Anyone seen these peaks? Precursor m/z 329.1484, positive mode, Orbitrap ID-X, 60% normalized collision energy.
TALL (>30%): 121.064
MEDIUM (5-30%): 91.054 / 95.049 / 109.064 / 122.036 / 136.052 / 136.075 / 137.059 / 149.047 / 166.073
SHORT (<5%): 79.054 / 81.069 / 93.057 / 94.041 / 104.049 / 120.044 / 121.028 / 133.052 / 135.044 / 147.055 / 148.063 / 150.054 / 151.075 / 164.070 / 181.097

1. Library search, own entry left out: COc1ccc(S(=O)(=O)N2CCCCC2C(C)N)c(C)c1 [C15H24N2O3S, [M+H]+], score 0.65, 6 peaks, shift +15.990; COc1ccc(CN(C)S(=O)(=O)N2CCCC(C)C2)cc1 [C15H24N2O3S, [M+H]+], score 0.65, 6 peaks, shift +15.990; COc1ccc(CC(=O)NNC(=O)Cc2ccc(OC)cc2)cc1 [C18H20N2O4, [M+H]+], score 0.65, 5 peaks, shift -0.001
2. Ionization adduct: [M+H]+
3. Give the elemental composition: C18H20N2O4
4. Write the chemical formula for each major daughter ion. 149.047 C8H7NO2+, 137.059 C8H9O2+, 121.064 C8H9O+
5. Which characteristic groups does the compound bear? amide; methoxy; benzene ring
6. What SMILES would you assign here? COc1ccc(CC(=O)NN=Cc2cccc(OC)c2OC)cc1
